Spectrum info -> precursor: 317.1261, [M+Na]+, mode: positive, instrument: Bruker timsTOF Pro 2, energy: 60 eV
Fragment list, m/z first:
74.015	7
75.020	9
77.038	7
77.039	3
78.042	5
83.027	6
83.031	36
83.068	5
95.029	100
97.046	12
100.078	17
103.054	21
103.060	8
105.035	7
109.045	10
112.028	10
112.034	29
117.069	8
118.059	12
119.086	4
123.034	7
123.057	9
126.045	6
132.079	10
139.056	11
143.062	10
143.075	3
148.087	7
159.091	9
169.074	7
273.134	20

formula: C15H19FN2O3
smiles: Cc1cc(CN(C)CC(O)COc2ccc(F)cc2)no1
